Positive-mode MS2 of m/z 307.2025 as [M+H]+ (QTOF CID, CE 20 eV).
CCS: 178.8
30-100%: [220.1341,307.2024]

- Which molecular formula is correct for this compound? C17H26N2O3
- Determine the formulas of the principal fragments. 220.1341 C13H18NO2+
- Neutral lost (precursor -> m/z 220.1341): C4H9NO
- Suggested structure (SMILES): CCNC(=O)CCN1CCc2cc(OC)c(OC)cc2CC1
